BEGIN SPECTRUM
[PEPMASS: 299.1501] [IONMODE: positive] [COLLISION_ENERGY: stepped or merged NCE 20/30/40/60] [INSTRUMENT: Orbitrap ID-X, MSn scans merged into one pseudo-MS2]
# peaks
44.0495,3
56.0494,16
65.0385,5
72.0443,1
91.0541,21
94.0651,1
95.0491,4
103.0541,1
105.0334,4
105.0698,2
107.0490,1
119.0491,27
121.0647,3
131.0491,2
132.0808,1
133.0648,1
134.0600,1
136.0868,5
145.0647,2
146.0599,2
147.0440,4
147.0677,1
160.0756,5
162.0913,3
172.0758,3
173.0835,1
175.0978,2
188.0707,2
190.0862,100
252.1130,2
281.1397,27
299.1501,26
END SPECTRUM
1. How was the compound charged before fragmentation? [M+H]+
2. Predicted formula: C16H18N4O2
3. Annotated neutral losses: H2O (water) to 281.1397
4. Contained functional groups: lactam, benzene ring, pyrimidine
5. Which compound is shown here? 4-{2-[(5-methylpyrimidin-2-yl)amino]ethyl}-2,3,4,5-tetrahydro-1,4-benzoxazepin-3-one
6. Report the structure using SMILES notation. C(CNc1ncc(C)cn1)N1Cc2ccccc2OCC1=O
